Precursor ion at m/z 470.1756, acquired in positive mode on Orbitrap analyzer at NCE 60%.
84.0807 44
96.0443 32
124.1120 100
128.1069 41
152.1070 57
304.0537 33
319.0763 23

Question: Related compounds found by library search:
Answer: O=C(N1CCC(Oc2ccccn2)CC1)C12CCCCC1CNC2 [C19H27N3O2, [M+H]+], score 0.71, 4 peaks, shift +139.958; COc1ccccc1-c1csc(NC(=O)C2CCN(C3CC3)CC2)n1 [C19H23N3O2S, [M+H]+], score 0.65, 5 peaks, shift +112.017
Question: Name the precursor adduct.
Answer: [M+H]+
Question: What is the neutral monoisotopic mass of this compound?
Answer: 469.1681
Question: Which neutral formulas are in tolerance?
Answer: C24H25ClFN5O2 (+0.5 ppm), C24H33ClFNOS2 (+1.5 ppm), C17H35F3NO4PS2 (-3.0 ppm), C18H25F5N5O2P (+3.7 ppm), C16H30Cl2FN9S (-4.8 ppm); 128 CHNOPSFCl formulas within 5 ppm
Question: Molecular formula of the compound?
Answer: C24H25ClFN5O2
Question: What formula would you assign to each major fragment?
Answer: 319.0763 C15H13ClFN4O+, 152.1070 C9H14NO+, 124.1120 C8H14N+, 96.0443 C5H6NO+, 84.0807 C5H10N+
Question: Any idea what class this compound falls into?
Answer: Organoheterocyclic compounds > Diazanaphthalenes > Benzodiazines
Question: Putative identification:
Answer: Dacomitinib
Question: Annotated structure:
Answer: COc1cc2ncnc(Nc3ccc(F)c(Cl)c3)c2cc1NC(=O)C=CCN1CCCCC1
